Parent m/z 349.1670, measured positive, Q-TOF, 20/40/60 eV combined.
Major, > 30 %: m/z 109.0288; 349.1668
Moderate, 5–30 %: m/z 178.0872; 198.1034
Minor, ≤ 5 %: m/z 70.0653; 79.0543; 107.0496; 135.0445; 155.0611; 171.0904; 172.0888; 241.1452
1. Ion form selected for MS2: [M+H]+
2. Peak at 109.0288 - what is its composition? C6H5O2+
3. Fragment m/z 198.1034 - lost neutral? C8H9NO2
4. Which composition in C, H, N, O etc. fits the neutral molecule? C20H20N4O2
5. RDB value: 13
6. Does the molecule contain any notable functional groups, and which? amide, aniline nitrogen, benzene ring, piperazine, furan, pyrimidine
7. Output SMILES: C1CN(c2ccnc(-c3ccccc3)n2)CCN1C(=O)c1ccoc1C
